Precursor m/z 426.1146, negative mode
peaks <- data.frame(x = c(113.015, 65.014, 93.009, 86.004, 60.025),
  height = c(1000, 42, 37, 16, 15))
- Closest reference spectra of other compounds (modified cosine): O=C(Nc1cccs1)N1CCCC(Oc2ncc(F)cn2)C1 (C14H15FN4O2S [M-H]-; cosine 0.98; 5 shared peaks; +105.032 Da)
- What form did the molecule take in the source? [M+HCOO]-
- Top-ranked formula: C17H20FN3O4S
- Propose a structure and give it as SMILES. COc1cccc(S(=O)(=O)NC2CCC(Oc3ncc(F)cn3)CC2)c1
- MS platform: Orbitrap ID-X
- CE: NCE 60%
